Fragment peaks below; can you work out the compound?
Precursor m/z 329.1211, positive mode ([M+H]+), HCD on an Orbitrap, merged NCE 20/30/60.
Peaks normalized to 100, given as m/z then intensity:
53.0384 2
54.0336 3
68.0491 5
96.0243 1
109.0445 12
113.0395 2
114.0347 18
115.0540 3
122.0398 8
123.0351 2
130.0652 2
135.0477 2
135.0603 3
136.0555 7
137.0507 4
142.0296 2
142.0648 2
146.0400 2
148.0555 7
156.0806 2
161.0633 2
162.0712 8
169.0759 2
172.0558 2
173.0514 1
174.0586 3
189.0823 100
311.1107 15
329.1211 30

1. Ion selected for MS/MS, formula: C17H15F2N4O+
2. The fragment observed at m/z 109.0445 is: C7H6F+
3. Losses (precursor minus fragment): H2O (water) to 311.1107
4. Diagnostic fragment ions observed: 109.0445 = fluorobenzyl
5. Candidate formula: C17H14F2N4O
6. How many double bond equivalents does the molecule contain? 12
7. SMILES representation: c1(F)ccc(C(=O)NCCc2ccn(-c3ccc(F)cc3)n2)nc1
